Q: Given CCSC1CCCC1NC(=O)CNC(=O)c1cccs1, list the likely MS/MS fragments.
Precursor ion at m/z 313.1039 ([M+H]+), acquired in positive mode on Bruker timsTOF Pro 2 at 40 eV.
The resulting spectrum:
strong (30-100%): 110.9901 [C5H3OS+]
medium (5-30%): 129.0735 [C7H13S+] / 67.0542 [C5H7+] / 84.0806 [C5H10N+] / 112.9858
weak (0-5%): 146.1001 [C7H16NS+] / 140.0166 [C6H6NOS+] / 82.9947 [C4H3S+]
CCS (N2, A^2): 176.1
